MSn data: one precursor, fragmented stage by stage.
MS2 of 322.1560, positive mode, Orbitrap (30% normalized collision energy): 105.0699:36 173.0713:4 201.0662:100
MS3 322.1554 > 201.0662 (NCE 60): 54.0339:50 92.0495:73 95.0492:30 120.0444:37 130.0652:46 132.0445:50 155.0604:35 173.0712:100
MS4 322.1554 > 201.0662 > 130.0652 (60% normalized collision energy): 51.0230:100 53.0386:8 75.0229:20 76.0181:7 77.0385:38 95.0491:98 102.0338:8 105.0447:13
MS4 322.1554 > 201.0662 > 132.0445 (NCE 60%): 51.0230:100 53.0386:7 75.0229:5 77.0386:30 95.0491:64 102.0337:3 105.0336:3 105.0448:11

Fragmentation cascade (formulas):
C19H20N3O2+ -(C8H11N)-> C11H9N2O2+ -(C2HNO2)-> C9H8N+
C19H20N3O2+ -(C8H11N)-> C11H9N2O2+ -(C3H3NO)-> C8H6NO+
{"adduct": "[M+H]+", "formula": "C19H19N3O2", "class": "Organoheterocyclic compounds > Diazanaphthalenes > Benzodiazines", "smiles": "CC(NC(=O)CCc1nc2ccccc2c(=O)[nH]1)c1ccccc1"}
